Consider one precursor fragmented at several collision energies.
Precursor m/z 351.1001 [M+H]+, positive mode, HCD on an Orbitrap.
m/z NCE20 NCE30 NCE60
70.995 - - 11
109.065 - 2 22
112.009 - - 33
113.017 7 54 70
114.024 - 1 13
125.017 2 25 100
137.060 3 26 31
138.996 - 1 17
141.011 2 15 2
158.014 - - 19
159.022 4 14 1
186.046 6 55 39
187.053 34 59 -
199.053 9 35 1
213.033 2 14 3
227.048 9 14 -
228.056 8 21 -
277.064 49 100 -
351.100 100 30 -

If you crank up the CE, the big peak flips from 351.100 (C16H19N2O5S+) to 125.017 (C5H5N2S+).
1. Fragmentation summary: 277.064 C13H13N2O3S+; 228.056 C9H12N2O3S+; 227.048 C9H11N2O3S+; 213.033 C8H9N2O3S+; 199.053 C8H11N2O2S+; 187.053 C7H11N2O2S+; 186.046 C7H10N2O2S+; 159.022 C5H7N2O2S+
2. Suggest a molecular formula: C16H18N2O5S
3. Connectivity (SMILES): CCOC(=O)Cc1csc(NC(=O)COc2ccc(OC)cc2)n1
